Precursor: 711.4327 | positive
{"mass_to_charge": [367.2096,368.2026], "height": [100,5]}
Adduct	[2M+Na]+
Neutral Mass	344.2212
Formula	C19H28N4O2
Instrument	Bruker timsTOF Pro 2
Collision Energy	20 eV
Ccs	268.1
